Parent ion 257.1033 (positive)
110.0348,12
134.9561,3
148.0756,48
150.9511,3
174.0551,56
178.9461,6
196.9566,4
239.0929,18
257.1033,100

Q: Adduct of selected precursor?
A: [M+H]+
Q: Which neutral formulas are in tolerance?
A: C13H12N4O2 (0.0 ppm), C8H15F3N4S (-3.6 ppm), C10H13FN4O3 (-4.5 ppm); 9 CHNOPSFCl formulas within 5 ppm
Q: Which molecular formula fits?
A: C13H12N4O2
Q: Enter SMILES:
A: O=C1CCc2cc(C(=O)Nc3ccn[nH]3)ccc2N1
Q: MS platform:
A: Orbitrap ID-X
Q: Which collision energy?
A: 20% (normalized)
